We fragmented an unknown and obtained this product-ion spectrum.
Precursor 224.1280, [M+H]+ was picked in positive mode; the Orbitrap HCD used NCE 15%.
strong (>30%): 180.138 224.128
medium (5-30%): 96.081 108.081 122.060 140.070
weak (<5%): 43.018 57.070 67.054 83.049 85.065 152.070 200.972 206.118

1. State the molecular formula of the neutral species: C12H17NO3
2. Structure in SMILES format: Cc1cc(C(=O)O)c(C)n1C1CCOCC1
